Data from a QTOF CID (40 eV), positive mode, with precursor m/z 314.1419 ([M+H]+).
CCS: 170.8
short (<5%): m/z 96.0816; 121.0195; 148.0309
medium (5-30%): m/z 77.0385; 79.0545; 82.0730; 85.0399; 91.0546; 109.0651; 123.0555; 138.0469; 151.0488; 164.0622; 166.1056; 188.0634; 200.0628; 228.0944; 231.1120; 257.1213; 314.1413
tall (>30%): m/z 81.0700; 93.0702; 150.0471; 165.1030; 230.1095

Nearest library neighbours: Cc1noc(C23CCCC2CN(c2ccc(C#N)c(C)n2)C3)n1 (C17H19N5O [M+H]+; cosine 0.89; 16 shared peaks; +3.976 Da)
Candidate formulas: C13H25F2NOS2 (+0.2 ppm), C15H23NO4S (-0.5 ppm), C16H16FN5O (+2.3 ppm), C8H20FN7O3S (+4.4 ppm), C12H22ClF2N3O2 (-7.1 ppm); 33 CHNOPSFCl formulas within 10 ppm
Deduce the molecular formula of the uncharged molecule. C16H16FN5O
What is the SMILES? Cc1noc(C23CCCC2CN(c2ncc(C#N)cc2F)C3)n1
